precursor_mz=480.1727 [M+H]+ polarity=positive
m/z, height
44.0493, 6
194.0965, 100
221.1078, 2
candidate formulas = C26H23F2N3O4 (-0.5 ppm), C16H30FNO14 (+0.8 ppm), C12H28F2N9O5PS (+3.0 ppm), C20H28ClF2N3O6 (+4.1 ppm), C32H21N3O2 (+4.3 ppm); 145 CHNOPSFCl formulas within 5 ppm
formula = C26H23F2N3O4
precursor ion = C26H24F2N3O4+
fragments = 194.0965 C14H12N+, 44.0493 C2H6N+
class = Carboxylic acids and derivatives / Amino acids, peptides, and analogues
smiles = CC(NC(=O)C(O)c1cc(F)cc(F)c1)C(=O)NC1C(=O)N(C)c2ccccc2-c2ccccc21
instrument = Orbitrap ID-X
collision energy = 60% (normalized)
